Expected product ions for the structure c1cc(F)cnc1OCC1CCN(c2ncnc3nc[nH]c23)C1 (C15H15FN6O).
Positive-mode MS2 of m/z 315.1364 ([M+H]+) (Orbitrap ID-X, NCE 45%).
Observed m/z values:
small peaks (<5%)	67.0541 [C5H7+] 91.0541 114.0349 [C5H5FNO+] 187.0852 [C9H9N5+] 200.0931 [C10H10N5+] 315.1364 [C15H16FN6O+]
mid-size peaks (5-30%)	136.0617 [C5H6N5+] 185.0821 [C10H9N4+]
big peaks (>30%)	148.0616 [C6H6N5+] 174.0775 [C8H8N5+] 202.1087 [C10H12N5+]
